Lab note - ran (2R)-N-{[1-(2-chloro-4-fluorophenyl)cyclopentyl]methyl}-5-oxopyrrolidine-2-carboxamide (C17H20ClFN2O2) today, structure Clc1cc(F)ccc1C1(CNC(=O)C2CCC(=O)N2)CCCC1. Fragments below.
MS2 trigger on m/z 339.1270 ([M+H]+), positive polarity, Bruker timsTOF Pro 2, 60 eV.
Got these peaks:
81.071 2
84.045 9
107.030 15
108.038 4
116.990 4
133.045 4
143.006 100
